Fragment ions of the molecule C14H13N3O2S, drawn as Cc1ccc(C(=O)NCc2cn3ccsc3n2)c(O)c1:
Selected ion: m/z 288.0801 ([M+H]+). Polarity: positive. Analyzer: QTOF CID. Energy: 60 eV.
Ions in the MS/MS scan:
77.040 25 = C6H5+
79.056 5 = C6H7+
107.050 15 = C7H7O+
110.007 6
111.002 62
135.045 21 = C8H7O2+
137.018 100 = C6H5N2S+
